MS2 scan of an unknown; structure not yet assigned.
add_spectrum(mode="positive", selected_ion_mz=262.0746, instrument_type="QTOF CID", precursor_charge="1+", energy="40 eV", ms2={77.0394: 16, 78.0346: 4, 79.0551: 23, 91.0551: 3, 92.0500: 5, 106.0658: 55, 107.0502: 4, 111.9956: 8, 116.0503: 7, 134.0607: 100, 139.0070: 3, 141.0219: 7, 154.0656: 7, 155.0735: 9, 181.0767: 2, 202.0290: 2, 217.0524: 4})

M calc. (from [M+H]+): 262.0746 - 1.0073 = 261.0673 Da
26 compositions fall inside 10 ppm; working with C13H12ClN3O (+1.7 ppm; RDBE 9).
Breaking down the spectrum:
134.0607 C8H8NO+, loss of C5H5ClN2
111.9956 C5H3ClN+, loss of C8H10N2O
106.0658 C7H8N+, loss of C6H5ClN2O
79.0551 C6H7+, loss of C7H6ClN3O
77.0394 C6H5+, loss of C7H8ClN3O; phenyl
Fragment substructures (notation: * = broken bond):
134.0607 *Cc1cccc(C(N)=O)c1
111.9956 *c1ccc(Cl)cn1
106.0658 *NCc1cccc(*)c1
79.0551 *c1cccc(*)c1
All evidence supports C13H12ClN3O with the connectivity NC(=O)c1cccc(CNc2ccc(Cl)cn2)c1.
Similar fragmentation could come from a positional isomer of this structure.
